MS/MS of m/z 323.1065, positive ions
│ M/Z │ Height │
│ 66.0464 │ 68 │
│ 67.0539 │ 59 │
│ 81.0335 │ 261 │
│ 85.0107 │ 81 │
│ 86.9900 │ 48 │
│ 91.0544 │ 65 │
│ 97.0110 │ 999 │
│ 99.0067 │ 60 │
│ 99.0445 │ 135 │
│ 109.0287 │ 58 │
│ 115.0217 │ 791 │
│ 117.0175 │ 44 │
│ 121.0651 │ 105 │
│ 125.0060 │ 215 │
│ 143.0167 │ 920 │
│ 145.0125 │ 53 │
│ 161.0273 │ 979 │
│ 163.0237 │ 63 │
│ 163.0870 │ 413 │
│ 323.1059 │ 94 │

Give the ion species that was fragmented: [M+H]+
Formulas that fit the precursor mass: C15H18N2O4S (+1.5 ppm), C11H17F2N4O3P (-4.4 ppm), C9H20F2N2O6S (-5.6 ppm), C21H13F3 (+7.1 ppm); 68 CHNOPSFCl formulas within 10 ppm
Neutral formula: C15H18N2O4S
Suggested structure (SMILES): COc1cc(C)cc(-c2noc(CC3CCCS3(=O)=O)n2)c1
Instrument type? Bruker timsTOF Pro 2
Which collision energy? 20/40/60 eV combined
Collision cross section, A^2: 174.3
